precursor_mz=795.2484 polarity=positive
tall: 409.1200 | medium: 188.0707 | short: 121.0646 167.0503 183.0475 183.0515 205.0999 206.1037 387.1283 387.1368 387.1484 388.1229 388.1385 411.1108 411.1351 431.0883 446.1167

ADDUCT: [2M+Na]+
FORMULA: C20H22N2O4S
FRAGMENTS: 188.0707 C11H10NO2+
SMILES: N(C(=O)c1cccc(N2CCCC2=O)c1)C(C)c1ccc(S(C)(=O)=O)cc1
INSTRUMENT: Bruker timsTOF Pro 2
COLLISION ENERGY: 60 eV
CCS: 262.5
